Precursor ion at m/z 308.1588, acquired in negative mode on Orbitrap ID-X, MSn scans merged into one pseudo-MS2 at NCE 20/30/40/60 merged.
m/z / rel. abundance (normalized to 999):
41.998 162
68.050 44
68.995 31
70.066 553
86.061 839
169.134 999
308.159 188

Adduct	[M-H]-
Formula	C13H22F3N3O2
Smiles	CC(C)C(=O)N1CCCN(C(=O)NC(C)C(F)(F)F)CC1
